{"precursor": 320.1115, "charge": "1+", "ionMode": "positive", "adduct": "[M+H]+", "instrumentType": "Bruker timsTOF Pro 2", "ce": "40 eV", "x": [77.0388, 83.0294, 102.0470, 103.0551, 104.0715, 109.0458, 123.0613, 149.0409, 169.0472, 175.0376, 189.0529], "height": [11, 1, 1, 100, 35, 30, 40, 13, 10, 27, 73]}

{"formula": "C14H16F3NO4", "diagnostic_ions": "77.0388 = phenyl", "smiles": "CC(C)(NC(=O)CCc1ccccc1OC(F)(F)F)C(=O)O"}
